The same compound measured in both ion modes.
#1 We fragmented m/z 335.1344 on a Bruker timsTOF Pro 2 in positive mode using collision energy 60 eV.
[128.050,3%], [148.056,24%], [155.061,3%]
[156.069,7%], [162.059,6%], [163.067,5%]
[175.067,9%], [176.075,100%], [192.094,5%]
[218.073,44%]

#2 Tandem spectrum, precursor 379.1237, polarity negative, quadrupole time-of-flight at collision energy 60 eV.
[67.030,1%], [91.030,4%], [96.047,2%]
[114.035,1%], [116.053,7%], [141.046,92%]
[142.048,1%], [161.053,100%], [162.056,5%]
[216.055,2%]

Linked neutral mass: 334.1271 from 335.1344 as [M+H]+; 334.1255 from 379.1237 as [M+HCOO]-
FORMULA	C16H19FN4OS
FRAGMENTS	from the [M+HCOO]- precursor, 161.053 C9H6FN2-, 141.046 C9H5N2-, 116.053 C5H10NS-
SMILES	O=C(NCc1ccc(-n2ccnc2)c(F)c1)NC1CCSCC1
